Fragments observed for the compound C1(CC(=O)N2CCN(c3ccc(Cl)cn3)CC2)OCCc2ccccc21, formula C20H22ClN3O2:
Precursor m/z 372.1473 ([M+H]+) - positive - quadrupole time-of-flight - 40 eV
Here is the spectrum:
Tall (30-100%): 133.0655. Medium (5-30%): 105.0707 155.0377 198.0800 224.0591. Short (0-5%): 115.0548 181.0537 182.0494.
